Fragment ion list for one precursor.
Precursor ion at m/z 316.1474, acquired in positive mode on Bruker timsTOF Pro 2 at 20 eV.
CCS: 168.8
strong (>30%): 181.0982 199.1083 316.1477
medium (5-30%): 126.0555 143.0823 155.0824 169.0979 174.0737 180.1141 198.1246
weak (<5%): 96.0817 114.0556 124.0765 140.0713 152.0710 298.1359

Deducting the [M+H]+ adduct from the precursor gives 316.1474 - 1.0073 = 315.1401 Da.
34 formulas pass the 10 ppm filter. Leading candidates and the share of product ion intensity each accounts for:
C14H19F2N3O3 +2.1 ppm, 100%
C8H20F2N7O2P +5.4 ppm, 99%
C17H18FN3O2 +5.8 ppm, 96%
C13H21N3O6 -9.2 ppm, 95%
C14H19F2N3O3 accounts for the largest share of fragment intensity and is selected (+2.1 ppm, RDBE 6).
Fragment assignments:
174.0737 C8H10F2NO+, loss of C6H10N2O2
143.0823 C6H11N2O2+, loss of C8H9F2NO
126.0555 C6H8NO2+, loss of C8H12F2N2O
114.0556 C5H8NO2+, loss of C9H12F2N2O
Cleaved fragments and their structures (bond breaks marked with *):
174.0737 *C1CN(C(=O)C2CC(F)(F)C2)C1
143.0823 *N1CC(C(=O)NC)CC1=O
126.0555 *CC(CC(*)=O)C(=O)NC
114.0556 *C(=O)CC(*)C(=O)NC
Solution: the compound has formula C14H19F2N3O3 and SMILES CNC(=O)C1CC(=O)N(C2CN(C(=O)C3CC(F)(F)C3)C2)C1.
